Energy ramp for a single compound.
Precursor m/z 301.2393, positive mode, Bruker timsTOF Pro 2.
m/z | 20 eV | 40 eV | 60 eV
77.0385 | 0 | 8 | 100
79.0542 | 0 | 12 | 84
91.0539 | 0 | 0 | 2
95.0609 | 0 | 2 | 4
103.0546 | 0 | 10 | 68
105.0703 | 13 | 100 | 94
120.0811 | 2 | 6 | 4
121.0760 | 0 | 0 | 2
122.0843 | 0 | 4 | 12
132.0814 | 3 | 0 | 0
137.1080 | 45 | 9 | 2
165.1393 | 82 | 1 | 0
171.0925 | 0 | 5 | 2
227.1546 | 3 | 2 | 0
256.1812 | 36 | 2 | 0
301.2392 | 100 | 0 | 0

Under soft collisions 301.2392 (C18H29N4+) leads; under hard collisions 77.0385 (C6H5+) leads.
Adduct	[M+H]+
Formula	C18H28N4
Smiles	CN(C)Cc1cccc(CNCc2c[nH]nc2C(C)(C)C)c1
Name	[(3-tert-butyl-1H-pyrazol-4-yl)methyl]({3-[(dimethylamino)methyl]phenyl}methyl)amine
